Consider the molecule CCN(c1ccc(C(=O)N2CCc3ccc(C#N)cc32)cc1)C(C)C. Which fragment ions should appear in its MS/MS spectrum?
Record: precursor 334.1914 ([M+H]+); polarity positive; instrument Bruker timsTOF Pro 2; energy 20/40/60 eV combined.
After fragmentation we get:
msms <- data.frame(mz = c(292.1451, 120.0449, 153.0454, 148.0763, 171.0559, 334.1921, 92.0498, 143.0609),
  intensity = c(100, 65, 57, 55, 49, 27, 15, 9))
CCS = 183.4
